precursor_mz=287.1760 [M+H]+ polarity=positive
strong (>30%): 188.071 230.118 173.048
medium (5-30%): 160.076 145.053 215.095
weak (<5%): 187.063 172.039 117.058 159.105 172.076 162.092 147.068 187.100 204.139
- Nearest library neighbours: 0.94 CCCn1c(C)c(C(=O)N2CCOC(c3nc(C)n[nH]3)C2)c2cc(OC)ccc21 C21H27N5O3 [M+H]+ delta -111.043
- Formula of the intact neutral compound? C17H22N2O2
- Key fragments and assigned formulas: 230.118 C14H16NO2+, 215.095 C13H13NO2+, 188.071 C11H10NO2+, 160.076 C10H10NO+
- Annotated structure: CCCn1c(C)c(C(=O)NC2CC2)c2cc(OC)ccc21
- Instrument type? Bruker timsTOF Pro 2
- CE: 40 eV
- Collision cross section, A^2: 239.4
